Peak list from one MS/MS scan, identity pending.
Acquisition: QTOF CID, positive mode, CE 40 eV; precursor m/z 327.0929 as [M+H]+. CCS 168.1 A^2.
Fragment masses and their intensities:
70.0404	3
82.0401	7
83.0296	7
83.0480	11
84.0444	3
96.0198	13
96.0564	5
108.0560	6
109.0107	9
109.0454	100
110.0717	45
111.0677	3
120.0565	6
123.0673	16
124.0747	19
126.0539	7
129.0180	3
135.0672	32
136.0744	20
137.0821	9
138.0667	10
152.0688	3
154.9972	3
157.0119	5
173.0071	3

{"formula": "C13H15FN4O3S", "smiles": "Cc1ccc(F)cc1S(=O)(=O)NC1CCOC1c1ncn[nH]1"}
